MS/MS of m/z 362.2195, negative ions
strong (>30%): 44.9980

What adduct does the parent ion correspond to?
[M+HCOO]-
Formulas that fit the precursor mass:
C17H35NS2 (+0.6 ppm), C17H27N5O (-0.8 ppm), C12H27F4N5 (+3.3 ppm), C16H31NO5 (+3.4 ppm), C14H28FN5O2 (-4.4 ppm)
Neutral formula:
C17H27N5O
Predicted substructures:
alcohol, secondary amine, imidazole, pyrazole
Structural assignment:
c1nn(C)c(CNC2CC(Cn3ccnc3)CC2O)c1C(C)C
Instrument:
Orbitrap ID-X
Which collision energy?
20% (normalized)
